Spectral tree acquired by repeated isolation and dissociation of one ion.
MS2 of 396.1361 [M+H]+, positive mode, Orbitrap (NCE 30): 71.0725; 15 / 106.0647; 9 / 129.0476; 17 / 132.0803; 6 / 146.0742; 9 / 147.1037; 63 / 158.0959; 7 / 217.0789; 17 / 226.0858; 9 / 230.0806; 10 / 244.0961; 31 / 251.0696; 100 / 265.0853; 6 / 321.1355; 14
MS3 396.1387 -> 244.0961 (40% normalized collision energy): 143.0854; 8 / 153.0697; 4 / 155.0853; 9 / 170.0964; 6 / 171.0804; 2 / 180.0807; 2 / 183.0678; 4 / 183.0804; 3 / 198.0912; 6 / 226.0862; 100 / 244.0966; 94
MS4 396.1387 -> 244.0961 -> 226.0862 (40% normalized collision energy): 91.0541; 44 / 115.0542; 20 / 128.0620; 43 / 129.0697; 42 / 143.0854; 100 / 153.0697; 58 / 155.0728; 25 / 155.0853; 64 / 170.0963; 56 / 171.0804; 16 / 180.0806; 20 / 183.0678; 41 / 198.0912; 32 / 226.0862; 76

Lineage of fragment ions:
C21H22N3O3S+ -(C7H8N2S)-> C14H14NO3+ -(H2O)-> C14H12NO2+
Q: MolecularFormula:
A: C21H21N3O3S
Q: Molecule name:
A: 3-{3-[(aminocarbothioyl)hydrazono]-1-phenylpentyl}-4-hydroxy-2H-chromen-2-one
Q: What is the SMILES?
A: O=c1oc2ccccc2c(O)c1C(CC(CC)=NNC(N)=S)c1ccccc1
